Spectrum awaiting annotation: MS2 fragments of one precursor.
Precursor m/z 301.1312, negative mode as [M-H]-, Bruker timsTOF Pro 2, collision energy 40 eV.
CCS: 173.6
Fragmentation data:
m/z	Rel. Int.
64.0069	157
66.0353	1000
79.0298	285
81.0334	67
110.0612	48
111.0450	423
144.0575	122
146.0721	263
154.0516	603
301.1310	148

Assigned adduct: [M-H]-. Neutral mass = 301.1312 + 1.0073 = 302.1385 Da.
The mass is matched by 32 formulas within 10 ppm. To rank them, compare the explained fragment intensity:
C12H19FN4O4 -1.8 ppm, 100%
C15H18N4O3 +1.9 ppm, 100%
C13H23N2O4P -3.5 ppm, 100%
Equal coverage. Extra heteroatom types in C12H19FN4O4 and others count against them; C15H18N4O3 stands (+1.9 ppm, RDBE 9).
Fragment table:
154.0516 C7H8NO3-, loss of C8H9N3
146.0721 C8H8N3-, loss of C7H9NO3
144.0575 C8H6N3-, loss of C7H11NO3
111.0450 C6H7O2-, loss of C9H10N4O
81.0334 C5H5O-, loss of C10H12N4O2
79.0298 C4H3N2-, loss of C11H14N2O3
66.0353 C4H4N-, loss of C11H13N3O3
The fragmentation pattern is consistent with Cn1ncc(C(=O)NC2CCC(C(=O)O)C2)c1-n1cccc1, formula C15H18N4O3.
